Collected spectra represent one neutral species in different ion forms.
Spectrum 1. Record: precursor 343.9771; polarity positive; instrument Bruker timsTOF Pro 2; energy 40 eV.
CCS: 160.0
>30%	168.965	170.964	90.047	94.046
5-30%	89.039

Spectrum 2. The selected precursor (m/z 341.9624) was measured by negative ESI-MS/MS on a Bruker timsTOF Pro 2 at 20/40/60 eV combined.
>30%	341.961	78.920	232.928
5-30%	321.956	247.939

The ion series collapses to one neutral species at 342.9698 from 343.9771 as [M+H]+, 342.9697 from 341.9624 as [M-H]-.
Q: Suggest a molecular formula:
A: C10H12BrF2NO3S
Q: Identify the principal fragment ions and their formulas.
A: from the [M+H]+ precursor, 94.046 C3H6F2N+, 90.047 C7H6+, 89.039 C7H5+
Q: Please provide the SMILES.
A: Cc1c(Br)cccc1S(=O)(=O)NCC(F)(F)CO
